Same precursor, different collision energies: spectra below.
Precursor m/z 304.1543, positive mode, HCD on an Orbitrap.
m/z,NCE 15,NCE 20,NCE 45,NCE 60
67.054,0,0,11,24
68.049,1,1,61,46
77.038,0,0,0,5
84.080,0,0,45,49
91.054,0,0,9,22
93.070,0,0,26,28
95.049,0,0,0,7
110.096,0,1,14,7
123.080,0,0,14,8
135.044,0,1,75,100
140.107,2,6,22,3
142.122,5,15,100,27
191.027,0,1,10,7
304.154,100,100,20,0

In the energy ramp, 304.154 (C17H22NO4+) starts as the base peak and 135.044 (C8H7O2+) ends as it.
Precursor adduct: [M+H]+
Fragment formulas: 142.122 C8H16NO+, 140.107 C8H14NO+, 135.044 C8H7O2+, 123.080 C8H11O+, 110.096 C7H12N+, 93.070 C7H9+, 91.054 C7H7+, 84.080 C5H10N+
Best-fit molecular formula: C17H21NO4
Structure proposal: COC1CC2CCC(C1)N2C(=O)Cc1ccc2c(c1)OCO2
